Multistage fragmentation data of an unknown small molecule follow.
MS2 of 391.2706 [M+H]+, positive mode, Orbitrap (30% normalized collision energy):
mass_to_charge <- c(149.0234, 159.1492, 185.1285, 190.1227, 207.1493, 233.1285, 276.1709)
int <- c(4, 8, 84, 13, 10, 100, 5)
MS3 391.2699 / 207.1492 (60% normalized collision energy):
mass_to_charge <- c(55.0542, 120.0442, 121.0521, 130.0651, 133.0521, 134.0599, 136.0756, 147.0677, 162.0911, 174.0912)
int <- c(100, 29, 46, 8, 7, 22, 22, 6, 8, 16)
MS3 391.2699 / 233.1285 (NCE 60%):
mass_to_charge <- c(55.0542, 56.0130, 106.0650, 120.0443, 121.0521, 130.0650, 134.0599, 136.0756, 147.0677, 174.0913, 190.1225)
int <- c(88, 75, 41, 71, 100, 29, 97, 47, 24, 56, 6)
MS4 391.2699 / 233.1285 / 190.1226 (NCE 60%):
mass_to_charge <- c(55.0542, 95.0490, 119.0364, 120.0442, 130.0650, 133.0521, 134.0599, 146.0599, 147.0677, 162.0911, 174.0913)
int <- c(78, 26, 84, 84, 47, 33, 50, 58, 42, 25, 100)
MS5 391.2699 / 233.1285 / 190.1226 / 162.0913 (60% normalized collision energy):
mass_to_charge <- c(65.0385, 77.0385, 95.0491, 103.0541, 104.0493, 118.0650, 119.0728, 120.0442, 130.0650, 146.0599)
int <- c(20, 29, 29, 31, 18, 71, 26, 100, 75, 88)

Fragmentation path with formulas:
C21H35N4O3+, minus C9H16N2O2 gives C12H19N2O+
C21H35N4O3+, minus C8H18N2O gives C13H17N2O2+, minus CHNO gives C12H16NO+, minus C2H4 gives C10H12NO+
Formula: C21H34N4O3
Smiles: C(=O)(NCCN1CCOC(C)(C)C1)NC1CCN(c2ccccc2OC)CC1
